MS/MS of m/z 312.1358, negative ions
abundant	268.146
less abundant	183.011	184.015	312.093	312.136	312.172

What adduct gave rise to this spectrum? [M-H]-
Which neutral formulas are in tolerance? C10H19N9OS (-0.8 ppm), C17H19N3O3 (+1.4 ppm), C15H21F2N3S (+2.1 ppm), C14H23ClF3NO (+3.4 ppm), C13H23F3NO2P (+3.9 ppm); 17 CHNOPSFCl formulas within 5 ppm
Write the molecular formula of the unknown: C17H19N3O3
Major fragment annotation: 268.146 C16H18N3O-
Which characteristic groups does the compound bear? carboxylic acid, amide, benzene ring, pyrrolidine, pyrazole
Inferred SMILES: Cn1nc(C(=O)O)cc1C(=O)N1CCC(Cc2ccccc2)C1
Instrument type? Orbitrap ID-X
CE: merged NCE 20/30/60
